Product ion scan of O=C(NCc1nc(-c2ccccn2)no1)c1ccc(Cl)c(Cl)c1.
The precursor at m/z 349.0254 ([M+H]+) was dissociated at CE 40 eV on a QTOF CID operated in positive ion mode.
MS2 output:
m=172.956 i=100 C7H3Cl2O+ / m=144.961 i=21 C6H3Cl2+ / m=120.056 i=8 C6H6N3+ / m=78.034 i=5 C5H4N+ / m=105.045 i=3 / m=130.053 i=2
